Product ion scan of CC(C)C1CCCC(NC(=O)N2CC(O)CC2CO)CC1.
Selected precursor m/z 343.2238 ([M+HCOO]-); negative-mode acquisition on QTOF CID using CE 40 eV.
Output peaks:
Major [>30%]:
116.0714 [C5H10NO2-]
Moderate [5-30%]:
96.0456 [C5H6NO-]	98.0607 [C5H8NO-]	114.0560 [C5H8NO2-]
